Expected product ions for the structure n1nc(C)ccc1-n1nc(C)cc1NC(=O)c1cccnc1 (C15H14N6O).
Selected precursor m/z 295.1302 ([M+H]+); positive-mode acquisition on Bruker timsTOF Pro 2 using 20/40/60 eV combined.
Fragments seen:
ABUNDANT, over 30%: m/z 78.0346, 106.0293, 185.0830
LESS ABUNDANT, 5 to 30%: m/z 277.1199, 295.1314
LOW ABUNDANCE, up to 5%: m/z 216.0890
Ion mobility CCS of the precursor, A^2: 175.2
